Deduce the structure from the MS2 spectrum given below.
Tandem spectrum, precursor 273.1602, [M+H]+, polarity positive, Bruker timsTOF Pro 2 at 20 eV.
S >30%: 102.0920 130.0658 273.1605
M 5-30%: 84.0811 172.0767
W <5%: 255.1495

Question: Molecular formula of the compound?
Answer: C16H20N2O2
Question: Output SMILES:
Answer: O=C(CCc1ccc2[nH]ccc2c1)N1CCCC1CO
Question: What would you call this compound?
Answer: 1-[2-(hydroxymethyl)pyrrolidin-1-yl]-3-(1H-indol-5-yl)propan-1-one
